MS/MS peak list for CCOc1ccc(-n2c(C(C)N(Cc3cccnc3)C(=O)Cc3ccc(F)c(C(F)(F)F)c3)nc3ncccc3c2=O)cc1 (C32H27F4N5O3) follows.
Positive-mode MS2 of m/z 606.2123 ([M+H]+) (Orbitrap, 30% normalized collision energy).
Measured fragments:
m_z: [135.091, 268.108, 402.193]
y: [52, 100, 4]
annotation: ["C8H11N2+", "C15H14N3O2+", null]
